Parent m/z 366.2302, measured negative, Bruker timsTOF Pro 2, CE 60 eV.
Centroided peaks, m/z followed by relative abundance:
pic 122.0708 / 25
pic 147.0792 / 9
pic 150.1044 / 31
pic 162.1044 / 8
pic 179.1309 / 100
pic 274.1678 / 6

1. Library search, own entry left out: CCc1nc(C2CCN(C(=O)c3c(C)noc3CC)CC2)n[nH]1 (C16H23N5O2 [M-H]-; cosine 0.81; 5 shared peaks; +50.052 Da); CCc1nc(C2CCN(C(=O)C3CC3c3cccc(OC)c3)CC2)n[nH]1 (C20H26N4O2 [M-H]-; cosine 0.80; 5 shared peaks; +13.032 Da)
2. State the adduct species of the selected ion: [M-H]-
3. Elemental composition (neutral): C21H29N5O
4. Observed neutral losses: C7H8 (toluene) to 274.1678
5. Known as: 1-(1-benzylpyrrolidine-2-carbonyl)-4-(5-ethyl-1H-1,2,4-triazol-3-yl)piperidine
6. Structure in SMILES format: CCc1nc(C2CCN(C(=O)C3CCCN3Cc3ccccc3)CC2)n[nH]1
